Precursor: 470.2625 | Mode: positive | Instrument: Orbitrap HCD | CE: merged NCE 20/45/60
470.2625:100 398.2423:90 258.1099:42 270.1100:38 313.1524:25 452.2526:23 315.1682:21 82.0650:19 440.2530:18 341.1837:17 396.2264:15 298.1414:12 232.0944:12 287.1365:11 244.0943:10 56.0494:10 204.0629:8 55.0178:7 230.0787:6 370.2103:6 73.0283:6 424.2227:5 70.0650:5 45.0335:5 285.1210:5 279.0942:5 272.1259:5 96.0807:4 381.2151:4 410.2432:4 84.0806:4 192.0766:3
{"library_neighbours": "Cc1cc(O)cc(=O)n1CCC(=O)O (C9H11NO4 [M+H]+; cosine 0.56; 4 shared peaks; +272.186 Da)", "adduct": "[M+H]+", "candidate_formulas": "C21H39Cl2F2N5 (+0.4 ppm), C22H31N9O3 (+0.5 ppm), C29H40ClNS (-3.8 ppm), C23H39ClF3NO3 (-3.9 ppm); 55 CHNOPSFCl formulas within 5 ppm", "formula": "C22H31N9O3", "groups": "amide, alcohol, piperidine", "smiles": "c1(C2CCN(C(=O)CCO)CC2)nc(-c2cnc(N)c(-c3nnc(C(C)(C)C)o3)n2)n(CC)n1"}
